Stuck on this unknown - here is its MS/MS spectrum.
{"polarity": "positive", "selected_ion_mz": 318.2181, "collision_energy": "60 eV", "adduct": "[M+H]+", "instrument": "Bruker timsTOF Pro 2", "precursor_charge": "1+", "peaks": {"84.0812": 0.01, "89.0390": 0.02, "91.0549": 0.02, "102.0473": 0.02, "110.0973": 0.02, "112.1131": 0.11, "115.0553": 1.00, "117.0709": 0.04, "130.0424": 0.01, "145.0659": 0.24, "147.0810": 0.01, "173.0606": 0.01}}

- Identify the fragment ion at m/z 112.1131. C7H14N+
- List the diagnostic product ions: 91.0549 = benzyl/tropylium
- Anyone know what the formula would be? C18H27N3O2
- Number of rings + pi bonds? 7
- Groups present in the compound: amide, methoxy, primary amine, secondary amine, benzene ring, piperidine
- Translate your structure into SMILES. COc1cccc2c1CCC2(N)C(=O)NCC1(C)CCNCC1
